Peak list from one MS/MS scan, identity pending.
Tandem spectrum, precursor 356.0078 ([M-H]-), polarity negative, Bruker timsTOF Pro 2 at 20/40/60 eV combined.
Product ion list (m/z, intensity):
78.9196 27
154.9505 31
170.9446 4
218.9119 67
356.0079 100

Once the [M-H]- adduct is accounted for, M = 356.0078 + 1.0073 = 357.0151 Da.
The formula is C13H16BrN3O2S (+1.2 ppm, RDBE 7).
Fragment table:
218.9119 C6H4BrO2S-, loss of C7H11N3
154.9505 C6H4Br-, loss of C7H11N3O2S
78.9196 Br-, loss of C13H15N3O2S; bromide
Pretty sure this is C(C)(C)(C)c1cc(NS(=O)(=O)c2ccc(Br)cc2)[nH]n1 - formula checks out as C13H16BrN3O2S.
